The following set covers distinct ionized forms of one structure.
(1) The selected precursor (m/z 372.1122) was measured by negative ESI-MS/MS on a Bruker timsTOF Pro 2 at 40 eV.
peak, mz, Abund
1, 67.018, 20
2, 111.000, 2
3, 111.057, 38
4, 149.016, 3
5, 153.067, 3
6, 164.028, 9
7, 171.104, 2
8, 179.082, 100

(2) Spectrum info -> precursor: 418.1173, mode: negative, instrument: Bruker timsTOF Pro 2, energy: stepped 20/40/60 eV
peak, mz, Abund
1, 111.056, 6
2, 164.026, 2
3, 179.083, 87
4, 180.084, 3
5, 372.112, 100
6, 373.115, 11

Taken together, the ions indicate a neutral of 373.1195 from 372.1122 as [M-H]-; 373.1191 from 418.1173 as [M+HCOO]-.
FORMULA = C19H20ClN3O3
FRAGMENTS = from the [M+HCOO]- precursor, 372.112 C19H19ClN3O3-; 179.083 C9H11N2O2-; 111.056 C5H7N2O-
SMILES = O=C(NC1CCc2c(Cl)cccc21)N1CCN(C(=O)c2ccco2)CC1
